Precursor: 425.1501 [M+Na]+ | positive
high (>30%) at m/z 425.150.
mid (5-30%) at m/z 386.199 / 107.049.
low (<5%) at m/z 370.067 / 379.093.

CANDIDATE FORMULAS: C21H26N2O4S (-1.1 ppm), C12H26N4O11 (+2.7 ppm), C20H24FN4O2P (-3.0 ppm), C27H21F3 (+3.3 ppm); 68 CHNOPSFCl formulas within 5 ppm
FORMULA: C21H26N2O4S
GROUPS: amide, aniline nitrogen, sulfonamide, benzene ring
SMILES: CCCCOc1ccc(C(=O)Nc2cc(N3CCCS3(=O)=O)ccc2C)cc1
INSTRUMENT: Orbitrap ID-X
COLLISION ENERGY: NCE 20
